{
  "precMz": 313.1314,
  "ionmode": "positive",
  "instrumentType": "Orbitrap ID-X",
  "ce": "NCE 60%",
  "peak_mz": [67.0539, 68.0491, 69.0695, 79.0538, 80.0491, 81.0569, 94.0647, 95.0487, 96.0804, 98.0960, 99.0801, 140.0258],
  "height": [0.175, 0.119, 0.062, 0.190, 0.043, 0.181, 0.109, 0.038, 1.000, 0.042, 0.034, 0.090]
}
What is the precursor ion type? [M+H]+
State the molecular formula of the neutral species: C15H21ClN2O3
2D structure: c1cc(NC(=O)N2CCC(O)(COC)CC2)c(C)cc1Cl
